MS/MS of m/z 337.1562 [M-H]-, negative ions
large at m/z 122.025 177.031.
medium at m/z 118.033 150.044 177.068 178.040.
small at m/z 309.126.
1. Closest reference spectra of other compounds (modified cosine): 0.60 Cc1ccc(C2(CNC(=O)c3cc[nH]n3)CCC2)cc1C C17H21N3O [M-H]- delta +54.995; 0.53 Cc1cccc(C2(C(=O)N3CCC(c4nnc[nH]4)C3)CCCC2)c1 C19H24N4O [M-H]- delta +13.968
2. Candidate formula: C20H22N2O3
3. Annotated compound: 1-(3,5-dimethylphenyl)-N-[(4-nitrophenyl)methyl]cyclobutane-1-carboxamide
4. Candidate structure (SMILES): [N+](=O)([O-])c1ccc(CNC(=O)C2(c3cc(C)cc(C)c3)CCC2)cc1
5. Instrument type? Bruker timsTOF Pro 2
6. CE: 40 eV
7. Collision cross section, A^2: 187.5
